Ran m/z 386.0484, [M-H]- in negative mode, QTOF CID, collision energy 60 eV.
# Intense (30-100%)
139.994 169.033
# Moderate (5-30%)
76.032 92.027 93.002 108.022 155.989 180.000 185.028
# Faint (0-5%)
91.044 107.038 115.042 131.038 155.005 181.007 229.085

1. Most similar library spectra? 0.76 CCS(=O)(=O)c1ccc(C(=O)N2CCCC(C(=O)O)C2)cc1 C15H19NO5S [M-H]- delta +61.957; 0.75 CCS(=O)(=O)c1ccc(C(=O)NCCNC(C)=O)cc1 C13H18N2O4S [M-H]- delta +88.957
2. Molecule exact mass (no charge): 387.0559
3. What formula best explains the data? C14H17N3O6S2
4. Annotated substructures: ester, sulfone, sulfonamide, benzene ring, pyrazole
5. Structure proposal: CCOC(=O)c1cc(NS(=O)(=O)c2ccc(S(=O)(=O)CC)cc2)[nH]n1
6. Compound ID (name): ethyl 5-[4-(ethanesulfonyl)benzenesulfonamido]-1H-pyrazole-3-carboxylate
